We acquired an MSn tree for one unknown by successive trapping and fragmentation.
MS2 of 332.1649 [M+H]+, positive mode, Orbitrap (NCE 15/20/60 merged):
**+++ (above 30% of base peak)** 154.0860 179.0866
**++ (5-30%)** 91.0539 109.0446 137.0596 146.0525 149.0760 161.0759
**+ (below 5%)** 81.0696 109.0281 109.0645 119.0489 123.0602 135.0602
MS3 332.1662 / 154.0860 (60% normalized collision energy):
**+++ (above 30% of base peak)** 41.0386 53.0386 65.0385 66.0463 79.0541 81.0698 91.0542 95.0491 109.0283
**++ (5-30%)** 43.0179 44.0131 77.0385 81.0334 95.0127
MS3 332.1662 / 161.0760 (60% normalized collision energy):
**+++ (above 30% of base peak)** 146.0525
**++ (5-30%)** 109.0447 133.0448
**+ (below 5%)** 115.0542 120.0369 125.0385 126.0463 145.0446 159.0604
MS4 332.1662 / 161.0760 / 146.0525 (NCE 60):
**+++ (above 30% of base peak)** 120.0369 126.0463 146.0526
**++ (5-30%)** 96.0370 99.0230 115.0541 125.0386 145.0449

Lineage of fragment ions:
C19H23FNO3+, minus C11H11FO gives C8H12NO2+
C19H23FNO3+, minus C8H13NO3 gives C11H10F+, minus CH3 gives C10H7F+
formula: C19H22FNO3
smiles: CC(C)c1ccoc1C(=O)NC1(c2cccc(F)c2)CCOCC1
